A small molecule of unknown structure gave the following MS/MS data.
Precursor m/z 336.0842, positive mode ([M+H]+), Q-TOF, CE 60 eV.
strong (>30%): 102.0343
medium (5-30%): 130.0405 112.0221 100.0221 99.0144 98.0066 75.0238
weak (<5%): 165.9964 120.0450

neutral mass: 335.0762
precursor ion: C15H18N3O2S2+
fragments: 112.0221 C5H6NS+; 102.0343 C7H4N+; 99.0144 C4H5NS+
formula: C15H17N3O2S2
smiles: c1(C#N)ccc(S(=O)(=O)N(CCc2nccs2)C(C)C)cc1
